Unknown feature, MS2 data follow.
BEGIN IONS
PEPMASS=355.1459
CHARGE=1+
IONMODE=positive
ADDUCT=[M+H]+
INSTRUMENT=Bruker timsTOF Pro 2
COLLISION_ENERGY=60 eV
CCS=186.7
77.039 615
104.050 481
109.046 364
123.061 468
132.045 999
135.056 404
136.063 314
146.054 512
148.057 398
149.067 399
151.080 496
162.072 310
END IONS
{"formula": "C20H19FN2O3", "name": "2-(1,2-benzoxazol-3-yl)-1-[2-(4-fluoro-3-methylphenyl)morpholin-4-yl]ethan-1-one", "smiles": "Cc1cc(C2CN(C(=O)Cc3noc4ccccc34)CCO2)ccc1F"}
